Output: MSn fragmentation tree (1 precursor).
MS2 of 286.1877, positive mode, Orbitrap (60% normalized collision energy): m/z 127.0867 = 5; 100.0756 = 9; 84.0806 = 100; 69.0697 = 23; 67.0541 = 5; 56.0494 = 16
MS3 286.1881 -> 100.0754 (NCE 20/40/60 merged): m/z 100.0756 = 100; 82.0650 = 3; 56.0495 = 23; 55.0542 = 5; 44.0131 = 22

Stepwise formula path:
C12H24N5O3+ -(C7H14N4O2)-> C5H10NO+
1. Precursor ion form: [M+H]+
2. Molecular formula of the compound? C12H23N5O3
3. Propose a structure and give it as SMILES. CC1(CCCNC(=O)NCCCCC(N)C(=O)O)N=N1
4. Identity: DiZPK
